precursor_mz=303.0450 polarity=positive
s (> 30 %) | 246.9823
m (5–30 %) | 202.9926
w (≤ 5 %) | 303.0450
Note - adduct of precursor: [M+H]+
So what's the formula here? C10H15BrN4O2
Write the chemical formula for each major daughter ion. 246.9823 C6H8BrN4O2+; 202.9926 C5H8BrN4+
What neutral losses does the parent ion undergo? C4H8 (butene) to 246.9823; C5H8O2 (a Boc group, as isobutene + CO2) to 202.9926
Annotated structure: CC(C)(C)OC(=O)N1CCn2c(Br)nnc2C1
MS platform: Orbitrap ID-X
CE: NCE 20%
